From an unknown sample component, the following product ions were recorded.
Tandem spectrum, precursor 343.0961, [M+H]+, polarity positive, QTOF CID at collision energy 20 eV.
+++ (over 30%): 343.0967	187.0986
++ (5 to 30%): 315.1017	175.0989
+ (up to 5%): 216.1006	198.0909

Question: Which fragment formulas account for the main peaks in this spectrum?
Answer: 315.1017 C16H16ClN4O+; 187.0986 C10H11N4+
Question: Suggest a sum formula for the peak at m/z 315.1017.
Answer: C16H16ClN4O+
Question: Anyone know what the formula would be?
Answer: C17H15ClN4O2
Question: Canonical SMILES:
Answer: Cn1cnnc1-c1ccccc1NC(=O)COc1ccc(Cl)cc1
